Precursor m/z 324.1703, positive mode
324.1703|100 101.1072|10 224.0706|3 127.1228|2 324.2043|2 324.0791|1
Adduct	[M+H]+
Formula	C19H21N3O2
Fragments	224.0706 C14H10NO2+, 101.1072 C5H13N2+
Groups	imide; tertiary amine; benzene ring; piperazine
Smiles	CN1CCN(C2CC(=O)N(c3cccc4ccccc34)C2=O)CC1
Instrument	Orbitrap ID-X
Collision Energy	NCE 20%
